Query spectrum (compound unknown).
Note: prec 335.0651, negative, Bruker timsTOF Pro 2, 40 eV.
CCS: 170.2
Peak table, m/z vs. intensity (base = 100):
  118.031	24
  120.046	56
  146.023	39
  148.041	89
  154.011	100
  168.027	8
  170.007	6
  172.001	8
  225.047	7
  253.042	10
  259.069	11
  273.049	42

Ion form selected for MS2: [M-H]-. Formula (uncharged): C16H11F3N2O3. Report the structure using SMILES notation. O=C(CN1C(=O)COc2ccccc21)Nc1ccc(F)c(F)c1F.
